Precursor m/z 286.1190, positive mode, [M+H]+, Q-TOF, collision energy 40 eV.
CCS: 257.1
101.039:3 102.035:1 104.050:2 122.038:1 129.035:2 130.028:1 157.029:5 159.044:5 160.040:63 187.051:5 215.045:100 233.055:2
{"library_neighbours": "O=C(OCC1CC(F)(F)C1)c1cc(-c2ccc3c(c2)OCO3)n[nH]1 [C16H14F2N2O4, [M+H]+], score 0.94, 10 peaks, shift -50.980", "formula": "C15H15N3O3", "fragments": "215.045 C11H7N2O3+, 187.051 C10H7N2O2+", "rdbe": "10", "smiles": "O=C(c1cc(-c2ccc3c(c2)OCO3)n[nH]1)N1CCCC1"}
